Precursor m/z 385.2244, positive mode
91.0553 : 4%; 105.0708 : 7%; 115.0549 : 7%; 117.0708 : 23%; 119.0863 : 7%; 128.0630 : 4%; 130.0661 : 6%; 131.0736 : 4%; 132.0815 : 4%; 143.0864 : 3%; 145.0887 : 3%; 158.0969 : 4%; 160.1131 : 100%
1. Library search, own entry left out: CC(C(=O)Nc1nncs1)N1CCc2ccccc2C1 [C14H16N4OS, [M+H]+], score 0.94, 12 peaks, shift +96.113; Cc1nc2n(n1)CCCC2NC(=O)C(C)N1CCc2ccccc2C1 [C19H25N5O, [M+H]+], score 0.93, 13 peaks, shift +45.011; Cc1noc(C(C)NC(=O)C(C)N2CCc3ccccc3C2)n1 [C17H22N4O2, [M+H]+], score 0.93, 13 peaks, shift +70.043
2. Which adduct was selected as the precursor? [M+H]+
3. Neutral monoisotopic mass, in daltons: 384.2161
4. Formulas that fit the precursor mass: C21H28N4O3 (+2.6 ppm), C16H28F4N4O2 (+5.9 ppm), C13H27F3N8O2 (-9.8 ppm); 57 CHNOPSFCl formulas within 10 ppm
5. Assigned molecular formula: C21H28N4O3
6. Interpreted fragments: 160.1131 C11H14N+, 119.0863 C9H11+, 117.0708 C9H9+
7. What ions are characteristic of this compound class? 91.0553 = benzyl/tropylium
8. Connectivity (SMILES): CC(C(=O)N1CCC(C2(C)NC(=O)NC2=O)CC1)N1CCc2ccccc2C1
9. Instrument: Bruker timsTOF Pro 2
10. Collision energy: 60 eV
11. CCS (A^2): 191.4
